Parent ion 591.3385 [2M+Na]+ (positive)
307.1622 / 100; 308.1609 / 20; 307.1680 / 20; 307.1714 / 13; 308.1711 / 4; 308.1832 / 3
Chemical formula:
C14H24N2O4
Instrument:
Bruker timsTOF Pro 2
Energy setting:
20 eV
Collision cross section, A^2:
240.8
